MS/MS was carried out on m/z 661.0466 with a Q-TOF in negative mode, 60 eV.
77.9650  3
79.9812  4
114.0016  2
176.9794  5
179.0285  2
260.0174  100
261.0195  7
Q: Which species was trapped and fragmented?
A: [2M-H]-
Q: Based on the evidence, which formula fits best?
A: C9H12F3N3O3S2
Q: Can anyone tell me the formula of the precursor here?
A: C18H23F6N6O6S4-
Q: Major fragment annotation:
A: 176.9794 C4H5N2O2S2-, 79.9812 H2NO2S-, 77.9650 NO2S-
Q: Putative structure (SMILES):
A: Cc1nc(N2CCC(O)(C(F)(F)F)C2)sc1S(N)(=O)=O
